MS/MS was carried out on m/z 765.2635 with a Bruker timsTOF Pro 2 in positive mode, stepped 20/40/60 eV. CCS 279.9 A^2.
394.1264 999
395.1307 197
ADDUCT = [2M+Na]+
NEUTRAL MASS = 371.1369
FORMULA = C20H21NO6
FRAGMENTS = 394.1264 C20H21NNaO6+
